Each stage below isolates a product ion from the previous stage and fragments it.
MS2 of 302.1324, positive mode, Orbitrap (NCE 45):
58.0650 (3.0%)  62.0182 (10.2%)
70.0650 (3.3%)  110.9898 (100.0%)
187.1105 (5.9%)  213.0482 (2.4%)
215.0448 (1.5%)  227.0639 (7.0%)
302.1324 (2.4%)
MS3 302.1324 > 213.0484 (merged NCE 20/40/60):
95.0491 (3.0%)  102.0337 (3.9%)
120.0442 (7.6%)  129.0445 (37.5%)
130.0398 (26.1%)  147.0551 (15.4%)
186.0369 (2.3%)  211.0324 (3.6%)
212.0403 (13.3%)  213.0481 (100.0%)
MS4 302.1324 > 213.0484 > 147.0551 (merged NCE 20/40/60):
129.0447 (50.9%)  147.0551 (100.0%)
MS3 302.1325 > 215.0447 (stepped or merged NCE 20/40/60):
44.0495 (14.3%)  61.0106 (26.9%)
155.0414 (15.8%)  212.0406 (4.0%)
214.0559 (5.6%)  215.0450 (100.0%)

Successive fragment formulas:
C16H20N3OS+ -(C4H11NO)-> C12H9N2S+
ADDUCT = [M+H]+
FORMULA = C16H19N3OS
SMILES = CN1CCN(c2ccccc2NC(=O)c2cccs2)CC1
NAME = N-[2-(4-methylpiperazin-1-yl)phenyl]thiophene-2-carboxamide
